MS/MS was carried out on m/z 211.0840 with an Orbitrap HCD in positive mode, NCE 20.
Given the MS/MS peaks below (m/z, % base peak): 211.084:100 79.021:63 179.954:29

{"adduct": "[M+Na]+", "neutral_mass": "188.0950", "formula": "C11H12N2O"}
